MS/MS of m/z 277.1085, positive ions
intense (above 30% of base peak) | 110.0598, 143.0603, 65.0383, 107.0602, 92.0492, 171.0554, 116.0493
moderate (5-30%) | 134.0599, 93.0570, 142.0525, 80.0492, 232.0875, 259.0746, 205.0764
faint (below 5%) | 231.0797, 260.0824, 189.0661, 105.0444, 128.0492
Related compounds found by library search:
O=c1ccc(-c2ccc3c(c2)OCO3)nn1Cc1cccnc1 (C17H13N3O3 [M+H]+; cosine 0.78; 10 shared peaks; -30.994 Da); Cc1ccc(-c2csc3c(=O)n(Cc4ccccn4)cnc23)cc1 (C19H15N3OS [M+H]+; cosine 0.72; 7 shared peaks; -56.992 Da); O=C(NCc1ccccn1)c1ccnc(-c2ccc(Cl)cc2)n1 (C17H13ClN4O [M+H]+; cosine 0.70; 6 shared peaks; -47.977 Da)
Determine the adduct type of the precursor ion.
[M+H]+
State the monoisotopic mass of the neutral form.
276.1011
MolecularFormula:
C16H12N4O
Any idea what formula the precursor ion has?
C16H13N4O+
Structure, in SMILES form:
O=c1c2[nH]c3ccccc3c2cnn1Cc1ccccn1
MS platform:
Orbitrap ID-X
Energy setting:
NCE 60%
